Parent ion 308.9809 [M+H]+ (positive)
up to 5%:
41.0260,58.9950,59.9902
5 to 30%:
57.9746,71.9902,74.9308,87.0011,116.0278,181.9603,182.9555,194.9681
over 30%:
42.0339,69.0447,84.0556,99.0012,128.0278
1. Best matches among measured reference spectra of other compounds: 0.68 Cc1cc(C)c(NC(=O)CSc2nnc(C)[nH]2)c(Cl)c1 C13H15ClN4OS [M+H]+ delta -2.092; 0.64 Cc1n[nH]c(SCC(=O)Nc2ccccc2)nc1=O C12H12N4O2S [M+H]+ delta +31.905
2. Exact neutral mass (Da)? 307.9731
3. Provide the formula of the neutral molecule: C11H9BrN4S
4. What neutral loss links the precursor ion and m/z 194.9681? C3H4N3S
5. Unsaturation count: 9
6. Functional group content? thioether; benzene ring; aryl bromide
7. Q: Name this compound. 6-(4-bromophenyl)-3-methyl-7H-[1,2,4]triazolo[3,4-b][1,3,4]thiadiazine
8. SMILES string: Cc1nnc2n1N=C(c1ccc(Br)cc1)CS2
9. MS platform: Orbitrap ID-X
10. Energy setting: NCE 60%
